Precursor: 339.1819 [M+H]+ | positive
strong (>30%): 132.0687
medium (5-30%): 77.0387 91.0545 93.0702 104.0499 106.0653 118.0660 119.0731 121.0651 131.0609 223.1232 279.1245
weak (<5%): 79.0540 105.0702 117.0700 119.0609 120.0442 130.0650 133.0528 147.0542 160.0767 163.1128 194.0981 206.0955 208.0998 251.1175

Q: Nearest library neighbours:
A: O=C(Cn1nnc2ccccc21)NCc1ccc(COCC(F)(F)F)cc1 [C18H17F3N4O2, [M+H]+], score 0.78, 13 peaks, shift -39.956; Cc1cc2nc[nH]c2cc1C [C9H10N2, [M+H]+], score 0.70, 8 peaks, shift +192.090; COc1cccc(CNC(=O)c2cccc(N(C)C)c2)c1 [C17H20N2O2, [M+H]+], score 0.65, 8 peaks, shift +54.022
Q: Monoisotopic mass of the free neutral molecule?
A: 338.1743
Q: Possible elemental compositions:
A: C19H22N4O2 (+1.0 ppm), C14H25F3N4S (-1.7 ppm), C16H23FN4O3 (-2.4 ppm), C18H27ClN2O2 (-4.4 ppm), C12H27N4O5P (+8.0 ppm); 39 CHNOPSFCl formulas within 10 ppm
Q: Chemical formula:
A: C19H22N4O2
Q: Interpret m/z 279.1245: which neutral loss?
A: C3H8O
Q: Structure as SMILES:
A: CC(C)OCc1ccc(CNC(=O)Cn2nnc3ccccc32)cc1
Q: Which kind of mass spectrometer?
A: Bruker timsTOF Pro 2
Q: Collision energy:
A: 20/40/60 eV combined
Q: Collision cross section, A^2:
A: 171.5
